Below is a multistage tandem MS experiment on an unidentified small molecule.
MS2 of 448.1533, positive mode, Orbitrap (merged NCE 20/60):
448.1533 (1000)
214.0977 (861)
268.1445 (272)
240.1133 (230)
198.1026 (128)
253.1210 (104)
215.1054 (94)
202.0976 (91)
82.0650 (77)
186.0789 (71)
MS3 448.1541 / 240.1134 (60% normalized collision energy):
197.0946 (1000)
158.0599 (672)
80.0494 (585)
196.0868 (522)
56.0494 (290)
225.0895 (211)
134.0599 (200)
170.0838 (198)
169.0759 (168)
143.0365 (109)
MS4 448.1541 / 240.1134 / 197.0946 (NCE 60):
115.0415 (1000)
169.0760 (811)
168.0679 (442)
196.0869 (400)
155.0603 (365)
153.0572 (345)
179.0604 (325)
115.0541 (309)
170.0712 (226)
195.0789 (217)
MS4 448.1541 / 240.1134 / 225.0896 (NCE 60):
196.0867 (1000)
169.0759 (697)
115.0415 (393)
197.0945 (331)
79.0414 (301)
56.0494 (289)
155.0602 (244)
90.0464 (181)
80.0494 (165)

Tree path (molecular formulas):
C24H23ClN5O2+, minus C10H9ClN2O gives C14H14N3O+, minus C2H3O gives C12H11N3+
C24H23ClN5O2+, minus C10H9ClN2O gives C14H14N3O+, minus CH3 gives C13H11N3O+
- How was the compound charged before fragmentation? [M+H]+
- Based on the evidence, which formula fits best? C24H22ClN5O2
- Which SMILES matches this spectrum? COc1ccc(-c2cc(N3CCC(C(=O)Nc4cc(Cl)ccc4C#N)CC3)ncn2)cc1
